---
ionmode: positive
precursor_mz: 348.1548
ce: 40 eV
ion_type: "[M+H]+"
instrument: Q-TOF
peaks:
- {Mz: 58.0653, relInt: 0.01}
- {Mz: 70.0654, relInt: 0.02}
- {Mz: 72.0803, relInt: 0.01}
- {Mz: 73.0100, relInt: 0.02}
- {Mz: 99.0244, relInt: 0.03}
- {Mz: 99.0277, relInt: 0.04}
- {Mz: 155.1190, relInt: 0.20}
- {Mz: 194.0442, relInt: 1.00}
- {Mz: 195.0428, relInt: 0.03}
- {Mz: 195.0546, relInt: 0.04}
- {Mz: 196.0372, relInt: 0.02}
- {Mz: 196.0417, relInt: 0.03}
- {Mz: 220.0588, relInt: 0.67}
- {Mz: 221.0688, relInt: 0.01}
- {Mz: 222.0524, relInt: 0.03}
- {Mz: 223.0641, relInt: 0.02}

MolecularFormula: C18H22FN3OS. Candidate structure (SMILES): Cc1nc(-c2ccc(F)cc2)sc1C(C)NCC(=O)N1CCCC1.
